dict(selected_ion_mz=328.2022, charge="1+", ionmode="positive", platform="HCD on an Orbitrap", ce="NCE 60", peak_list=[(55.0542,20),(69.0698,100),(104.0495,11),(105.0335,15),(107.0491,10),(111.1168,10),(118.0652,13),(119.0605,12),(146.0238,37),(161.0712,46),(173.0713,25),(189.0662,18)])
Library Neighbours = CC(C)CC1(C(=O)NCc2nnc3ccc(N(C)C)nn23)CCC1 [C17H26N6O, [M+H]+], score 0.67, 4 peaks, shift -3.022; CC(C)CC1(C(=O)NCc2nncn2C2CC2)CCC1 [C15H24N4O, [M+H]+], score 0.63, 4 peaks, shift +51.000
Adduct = [M+H]+
Formula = C19H25N3O2
Smiles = CC1(C)CCC(C(=O)NCCc2nnc(-c3ccccc3)o2)CC1
